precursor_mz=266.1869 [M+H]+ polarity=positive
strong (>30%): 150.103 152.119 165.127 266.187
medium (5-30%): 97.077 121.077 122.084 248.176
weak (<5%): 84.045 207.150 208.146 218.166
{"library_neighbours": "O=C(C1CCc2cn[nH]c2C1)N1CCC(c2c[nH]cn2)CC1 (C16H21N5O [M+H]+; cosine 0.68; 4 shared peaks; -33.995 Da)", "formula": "C14H23N3O2", "neutral_losses": "H2O (water) to 248.176", "smiles": "n1c(N(C)CC2(O)CCOCC2)cc(C)nc1CC", "instrument": "Bruker timsTOF Pro 2", "collision_energy": "40 eV", "ccs": "165.1"}
